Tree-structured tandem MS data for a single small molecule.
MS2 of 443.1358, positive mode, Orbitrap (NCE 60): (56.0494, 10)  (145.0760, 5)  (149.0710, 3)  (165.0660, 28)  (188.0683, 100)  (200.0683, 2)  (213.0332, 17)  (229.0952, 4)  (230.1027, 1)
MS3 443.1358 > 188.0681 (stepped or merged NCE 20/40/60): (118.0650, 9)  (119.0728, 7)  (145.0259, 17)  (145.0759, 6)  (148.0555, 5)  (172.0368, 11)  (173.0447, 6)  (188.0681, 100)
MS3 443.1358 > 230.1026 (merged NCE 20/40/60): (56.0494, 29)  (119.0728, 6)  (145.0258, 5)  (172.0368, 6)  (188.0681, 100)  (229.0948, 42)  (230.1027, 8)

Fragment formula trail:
C19H22F3N4O3S+ -(C10H13N3O3S)-> C9H9F3N+
{"adduct": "[M+H]+", "formula": "C19H21F3N4O3S", "smiles": "FC(F)(F)c1cccc(N2CCN(S(=O)(=O)c3cc4n(c3)CCCNC4=O)CC2)c1", "name": "8-({4-[3-(TRIFLUOROMETHYL)PHENYL]PIPERAZIN-1-YL}SULFONYL)-1H,2H,3H,4H,5H-PYRROLO[1,2-A][1,4]DIAZEPIN-1-ONE"}
